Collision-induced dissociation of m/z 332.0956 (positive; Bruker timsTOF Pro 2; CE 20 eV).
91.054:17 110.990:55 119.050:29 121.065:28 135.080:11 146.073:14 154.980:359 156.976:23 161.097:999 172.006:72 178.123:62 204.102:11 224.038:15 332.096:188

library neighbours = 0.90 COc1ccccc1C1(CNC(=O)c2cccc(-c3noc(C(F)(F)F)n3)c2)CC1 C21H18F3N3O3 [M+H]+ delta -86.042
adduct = [M+H]+
candidate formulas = C9H19ClFN5O3S (+0.6 ppm), C17H17NO4S (+1.5 ppm), C12H18ClN5O2S (+4.1 ppm), C10H11F6N5O (+4.7 ppm); 67 CHNOPSFCl formulas within 10 ppm
formula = C17H17NO4S
fragments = 178.123 C11H16NO+; 172.006 C6H6NO3S+; 161.097 C11H13O+; 154.980 C6H3O3S+; 110.990 C5H3OS+
smiles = COc1ccccc1C1(CNC(=O)c2ccc(C(=O)O)s2)CC1
